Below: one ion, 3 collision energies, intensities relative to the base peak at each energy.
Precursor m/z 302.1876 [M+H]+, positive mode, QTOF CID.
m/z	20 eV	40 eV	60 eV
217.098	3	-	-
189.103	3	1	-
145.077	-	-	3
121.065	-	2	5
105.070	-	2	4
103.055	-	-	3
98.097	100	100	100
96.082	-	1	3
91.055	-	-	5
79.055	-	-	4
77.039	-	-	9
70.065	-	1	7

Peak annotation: 98.097 C6H12N+. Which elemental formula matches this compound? C17H23N3O2. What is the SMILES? Cc1cc(C)cc(OCc2noc(CN(C)C3CCC3)n2)c1.
